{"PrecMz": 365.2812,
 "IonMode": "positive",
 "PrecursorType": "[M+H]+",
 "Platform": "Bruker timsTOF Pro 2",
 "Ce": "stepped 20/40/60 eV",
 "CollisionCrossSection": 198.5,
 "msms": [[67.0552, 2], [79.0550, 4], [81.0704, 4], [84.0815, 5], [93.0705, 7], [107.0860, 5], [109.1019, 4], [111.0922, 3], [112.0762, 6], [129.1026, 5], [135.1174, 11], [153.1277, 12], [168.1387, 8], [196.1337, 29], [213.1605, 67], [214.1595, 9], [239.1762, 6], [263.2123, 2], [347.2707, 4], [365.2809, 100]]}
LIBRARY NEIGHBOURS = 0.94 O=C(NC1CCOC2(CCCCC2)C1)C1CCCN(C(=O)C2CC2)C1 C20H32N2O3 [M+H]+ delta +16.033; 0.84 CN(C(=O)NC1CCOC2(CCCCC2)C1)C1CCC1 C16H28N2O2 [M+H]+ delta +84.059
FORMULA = C21H36N2O3
FRAGMENTS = 214.1595 C15H20N+; 213.1605 C11H21N2O2+; 196.1337 C11H18NO2+; 153.1277 C10H17O+; 135.1174 C10H15+
SMILES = CC(C)(C)C(=O)N1CCCC(C(=O)NC2CCOC3(CCCCC3)C2)C1
